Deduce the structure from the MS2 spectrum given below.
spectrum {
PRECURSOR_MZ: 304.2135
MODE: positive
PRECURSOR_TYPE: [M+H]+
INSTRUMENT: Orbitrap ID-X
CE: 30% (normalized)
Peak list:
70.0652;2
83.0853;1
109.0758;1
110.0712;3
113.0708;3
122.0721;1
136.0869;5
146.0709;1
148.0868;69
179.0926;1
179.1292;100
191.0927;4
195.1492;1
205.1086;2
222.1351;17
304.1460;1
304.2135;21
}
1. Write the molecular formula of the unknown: C16H25N5O
2. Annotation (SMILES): Cc1ccc(N2CC(N(C)C(=O)NC3CCCCC3)C2)nn1
3. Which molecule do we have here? 1-cyclohexyl-3-methyl-3-[1-(6-methylpyridazin-3-yl)azetidin-3-yl]urea
